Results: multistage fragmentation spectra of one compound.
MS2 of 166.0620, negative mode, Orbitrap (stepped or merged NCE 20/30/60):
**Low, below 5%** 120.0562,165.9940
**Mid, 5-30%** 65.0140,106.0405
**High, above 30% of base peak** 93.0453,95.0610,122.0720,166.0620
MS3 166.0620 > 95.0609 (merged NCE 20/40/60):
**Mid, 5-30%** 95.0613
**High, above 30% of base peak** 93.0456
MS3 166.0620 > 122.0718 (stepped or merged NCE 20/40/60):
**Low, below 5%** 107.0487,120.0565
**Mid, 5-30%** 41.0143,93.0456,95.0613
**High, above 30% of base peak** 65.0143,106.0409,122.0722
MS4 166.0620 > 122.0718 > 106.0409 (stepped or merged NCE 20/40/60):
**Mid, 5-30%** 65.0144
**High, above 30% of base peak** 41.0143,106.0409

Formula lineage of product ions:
C7H8N3O2- -(C2HNO2)-> C5H7N2-
C7H8N3O2- -(CO2)-> C6H8N3- -(CH4)-> C5H4N3-
- What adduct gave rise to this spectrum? [M-H]-
- Identify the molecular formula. C7H9N3O2
- Name: 2-[(6-methylpyrimidin-4-yl)amino]acetic Acid
- Which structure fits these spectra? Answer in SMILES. Cc1cc(NCC(=O)O)ncn1
